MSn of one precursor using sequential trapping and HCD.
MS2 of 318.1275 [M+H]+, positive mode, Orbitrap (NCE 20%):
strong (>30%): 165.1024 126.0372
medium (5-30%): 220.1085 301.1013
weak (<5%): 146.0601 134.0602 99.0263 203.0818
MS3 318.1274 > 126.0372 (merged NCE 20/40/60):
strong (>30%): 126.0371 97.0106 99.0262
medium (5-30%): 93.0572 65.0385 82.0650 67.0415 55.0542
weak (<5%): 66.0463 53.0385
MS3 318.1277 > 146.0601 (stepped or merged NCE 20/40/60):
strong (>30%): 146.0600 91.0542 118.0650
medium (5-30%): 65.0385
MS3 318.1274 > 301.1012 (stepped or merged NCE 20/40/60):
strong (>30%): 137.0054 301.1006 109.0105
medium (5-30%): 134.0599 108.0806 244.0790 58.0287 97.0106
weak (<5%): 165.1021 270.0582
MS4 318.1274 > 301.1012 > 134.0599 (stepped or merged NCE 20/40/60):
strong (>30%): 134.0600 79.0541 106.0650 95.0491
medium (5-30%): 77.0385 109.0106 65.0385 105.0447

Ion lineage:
C16H20N3O2S+ -(C10H12N2O2)-> C6H8NS+
C16H20N3O2S+ -(C7H12N2OS)-> C9H8NO+
C16H20N3O2S+ -(H3N)-> C16H17N2O2S+ -(C8H9NOS)-> C8H8NO+
Formula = C16H19N3O2S
Smiles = CNC(=O)c1ccc(NC(=O)C(N)Cc2cccs2)c(C)c1
